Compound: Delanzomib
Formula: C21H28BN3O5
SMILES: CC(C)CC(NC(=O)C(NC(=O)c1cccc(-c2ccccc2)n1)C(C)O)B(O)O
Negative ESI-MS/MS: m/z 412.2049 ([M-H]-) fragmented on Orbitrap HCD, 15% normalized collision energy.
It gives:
{394.1931;14 (C21H25BN3O4-),368.1771;100 (C19H23BN3O4-),350.1666;43 (C19H21BN3O3-)}
